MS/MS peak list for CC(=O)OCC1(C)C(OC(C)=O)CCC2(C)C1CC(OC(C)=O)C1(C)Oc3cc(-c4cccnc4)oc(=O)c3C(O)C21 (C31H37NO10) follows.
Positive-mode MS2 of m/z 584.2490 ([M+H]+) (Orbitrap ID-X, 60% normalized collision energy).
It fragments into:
**major [above 30% of base peak]** 148.0392
**moderate [5-30%]** 78.0337 [C5H4N+] / 106.0285 / 122.0599 / 202.0498 [C11H8NO3+] / 215.0705 / 265.1224 / 283.1340
**minor [below 5%]** 80.0492 [C5H6N+] / 104.0492 / 119.0851 [C9H11+] / 120.0444 / 143.0849 [C11H11+] / 145.1013 [C11H13+] / 160.0390 [C9H6NO2+] / 167.0855 / 169.1012 / 171.0805 [C12H11O+] / 209.1324 / 237.1277
